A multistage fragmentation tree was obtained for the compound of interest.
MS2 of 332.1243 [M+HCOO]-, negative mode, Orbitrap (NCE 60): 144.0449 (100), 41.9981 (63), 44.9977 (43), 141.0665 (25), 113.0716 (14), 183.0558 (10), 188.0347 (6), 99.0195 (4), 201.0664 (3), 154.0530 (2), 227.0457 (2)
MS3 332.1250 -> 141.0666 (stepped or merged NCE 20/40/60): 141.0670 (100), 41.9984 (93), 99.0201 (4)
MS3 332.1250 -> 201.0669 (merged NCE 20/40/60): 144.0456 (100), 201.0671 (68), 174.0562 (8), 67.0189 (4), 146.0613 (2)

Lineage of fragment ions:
C16H18N3O5- -(C10H9NO3)-> C6H9N2O2-
C16H18N3O5- -(C5H9NO3)-> C11H9N2O2-
{"formula": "C15H17N3O3", "smiles": "CC(C)NC(=O)CNC(=O)c1ccnc(-c2ccco2)c1"}
